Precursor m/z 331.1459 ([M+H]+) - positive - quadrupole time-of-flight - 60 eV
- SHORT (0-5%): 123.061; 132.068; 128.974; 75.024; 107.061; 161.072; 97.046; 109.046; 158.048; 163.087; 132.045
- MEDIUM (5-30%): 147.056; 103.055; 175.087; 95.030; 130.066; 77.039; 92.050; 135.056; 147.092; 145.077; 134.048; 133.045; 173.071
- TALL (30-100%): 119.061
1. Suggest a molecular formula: C18H19FN2O3
2. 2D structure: CCn1c(=O)n(CC(O)COc2ccc(F)cc2)c2ccccc21
3. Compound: 1-ethyl-3-[3-(4-fluorophenoxy)-2-hydroxypropyl]-2,3-dihydro-1H-1,3-benzodiazol-2-one
